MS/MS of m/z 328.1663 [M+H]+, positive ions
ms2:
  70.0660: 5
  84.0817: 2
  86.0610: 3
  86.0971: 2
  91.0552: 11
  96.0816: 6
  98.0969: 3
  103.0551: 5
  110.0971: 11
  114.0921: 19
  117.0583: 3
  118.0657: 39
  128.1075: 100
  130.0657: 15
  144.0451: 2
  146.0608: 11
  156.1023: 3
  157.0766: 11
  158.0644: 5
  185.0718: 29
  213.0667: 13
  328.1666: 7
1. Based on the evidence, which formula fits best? C18H21N3O3
2. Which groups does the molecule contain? amide, benzene ring, morpholine, pyrimidine
3. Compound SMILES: n1(CC(=O)N2CC(C)OC(C)C2)cncc(-c2ccccc2)c1=O
4. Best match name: 3-[2-(2,6-dimethylmorpholin-4-yl)-2-oxoethyl]-5-phenyl-3,4-dihydropyrimidin-4-one
5. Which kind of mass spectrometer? Bruker timsTOF Pro 2
6. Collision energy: 40 eV
7. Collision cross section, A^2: 186.9
